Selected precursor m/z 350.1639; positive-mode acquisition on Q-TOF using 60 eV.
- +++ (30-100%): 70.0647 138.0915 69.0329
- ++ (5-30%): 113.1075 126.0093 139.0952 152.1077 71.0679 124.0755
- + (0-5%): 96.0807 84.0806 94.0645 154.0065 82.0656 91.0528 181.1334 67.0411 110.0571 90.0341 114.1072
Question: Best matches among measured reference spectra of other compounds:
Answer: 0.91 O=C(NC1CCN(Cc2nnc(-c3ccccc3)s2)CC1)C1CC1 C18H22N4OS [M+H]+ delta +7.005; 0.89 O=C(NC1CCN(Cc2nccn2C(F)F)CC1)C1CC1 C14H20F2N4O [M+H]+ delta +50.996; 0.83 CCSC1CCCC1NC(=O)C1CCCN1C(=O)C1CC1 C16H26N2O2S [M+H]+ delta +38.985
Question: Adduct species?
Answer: [M+H]+
Question: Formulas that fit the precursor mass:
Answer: C17H29Cl2NO2 (-2.6 ppm), C18H24ClN3O2 (+2.6 ppm), C11H20F5N5O2 (+8.3 ppm); 52 CHNOPSFCl formulas within 10 ppm
Question: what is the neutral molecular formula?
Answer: C18H24ClN3O2
Question: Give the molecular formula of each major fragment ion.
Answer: 138.0915 C8H12NO+, 70.0647 C4H8N+, 69.0329 C4H5O+
Question: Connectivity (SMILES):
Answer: O=C(CCN1CCC(NC(=O)C2CC2)CC1)Nc1ccc(Cl)cc1
